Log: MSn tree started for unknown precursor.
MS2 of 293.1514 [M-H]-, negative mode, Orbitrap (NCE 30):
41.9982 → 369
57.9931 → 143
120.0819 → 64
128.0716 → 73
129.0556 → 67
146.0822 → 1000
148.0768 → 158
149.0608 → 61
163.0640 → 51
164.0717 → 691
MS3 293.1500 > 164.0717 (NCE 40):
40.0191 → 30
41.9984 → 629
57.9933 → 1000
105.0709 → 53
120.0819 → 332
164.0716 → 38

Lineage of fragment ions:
C15H21N2O4- -(C6H11NO2)-> C9H10NO2-
- Molecular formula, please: C15H22N2O4
- Compound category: Benzoic acids and derivatives
- Any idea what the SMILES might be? Cc1cc(C)cc(C(=O)NOCCCCCC(=O)NO)c1
